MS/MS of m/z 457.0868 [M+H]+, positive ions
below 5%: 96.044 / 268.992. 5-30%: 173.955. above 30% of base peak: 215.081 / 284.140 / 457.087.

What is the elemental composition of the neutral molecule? C21H21BrN4O3
Inferred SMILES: COc1cccc(-c2cc(C(=O)N3CCC(Oc4ncccc4Br)C3)n(C)n2)c1
Which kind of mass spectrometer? Orbitrap ID-X
Which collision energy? NCE 20
